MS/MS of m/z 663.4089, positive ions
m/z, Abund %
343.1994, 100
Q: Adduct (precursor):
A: [2M+Na]+
Q: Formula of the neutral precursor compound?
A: C18H28N2O3
Q: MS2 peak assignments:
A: 343.1994 C18H28N2NaO3+
Q: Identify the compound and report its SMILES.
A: c1ccc(CC)cc1OCCN1CCCC(O)(CC(=O)NC)C1
Q: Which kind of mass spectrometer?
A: Bruker timsTOF Pro 2
Q: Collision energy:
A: 40 eV
Q: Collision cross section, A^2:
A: 249.7
